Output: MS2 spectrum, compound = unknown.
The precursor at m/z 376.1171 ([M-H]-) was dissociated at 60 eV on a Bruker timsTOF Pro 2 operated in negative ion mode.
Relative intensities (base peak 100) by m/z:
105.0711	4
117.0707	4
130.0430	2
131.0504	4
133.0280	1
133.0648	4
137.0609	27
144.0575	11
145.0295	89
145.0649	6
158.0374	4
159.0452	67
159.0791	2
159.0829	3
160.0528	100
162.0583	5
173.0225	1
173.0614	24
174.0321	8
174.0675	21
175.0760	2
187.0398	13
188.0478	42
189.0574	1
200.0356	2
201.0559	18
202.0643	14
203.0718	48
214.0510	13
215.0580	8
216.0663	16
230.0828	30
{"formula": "C20H18F3NO3", "name": "6-ethyl-7-hydroxy-4-({methyl[(3,4,5-trifluorophenyl)methyl]amino}methyl)-2H-chromen-2-one", "smiles": "C(C)c1cc2c(CN(C)Cc3cc(F)c(F)c(F)c3)cc(=O)oc2cc1O"}
